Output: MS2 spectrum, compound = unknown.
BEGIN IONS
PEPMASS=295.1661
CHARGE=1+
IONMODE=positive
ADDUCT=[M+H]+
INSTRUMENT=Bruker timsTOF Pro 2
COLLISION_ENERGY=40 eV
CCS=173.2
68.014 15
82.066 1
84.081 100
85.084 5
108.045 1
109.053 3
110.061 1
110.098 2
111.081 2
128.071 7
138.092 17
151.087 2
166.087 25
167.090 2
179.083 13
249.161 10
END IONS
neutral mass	294.1580
formula	C15H22N2O4
rdbe	6
groups	carboxylic acid; amide; piperidine
smiles	CCC(CC)c1cc(C(=O)N2CCCCC2C(=O)O)on1
name	(2R)-1-[3-(pentan-3-yl)-1,2-oxazole-5-carbonyl]piperidine-2-carboxylic acid
